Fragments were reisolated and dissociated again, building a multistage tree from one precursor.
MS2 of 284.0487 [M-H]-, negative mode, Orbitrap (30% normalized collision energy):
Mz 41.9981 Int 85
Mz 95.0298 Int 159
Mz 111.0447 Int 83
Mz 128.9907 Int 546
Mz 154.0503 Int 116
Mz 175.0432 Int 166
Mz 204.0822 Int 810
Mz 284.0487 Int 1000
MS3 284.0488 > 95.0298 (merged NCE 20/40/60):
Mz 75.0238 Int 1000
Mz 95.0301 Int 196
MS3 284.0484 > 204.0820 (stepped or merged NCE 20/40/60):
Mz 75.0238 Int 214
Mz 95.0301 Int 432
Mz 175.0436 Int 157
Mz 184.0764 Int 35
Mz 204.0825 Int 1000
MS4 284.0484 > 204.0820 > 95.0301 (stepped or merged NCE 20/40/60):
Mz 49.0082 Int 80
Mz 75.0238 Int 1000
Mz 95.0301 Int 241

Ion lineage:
C13H12ClFNO3- -(C7H8ClNO3)-> C6H4F-
C13H12ClFNO3- -(CHClO2)-> C12H11FNO- -(C6H7NO)-> C6H4F-
formula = C13H13ClFNO3
smiles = O=C(NC1(C(=O)O)CCCC1)c1cccc(F)c1Cl
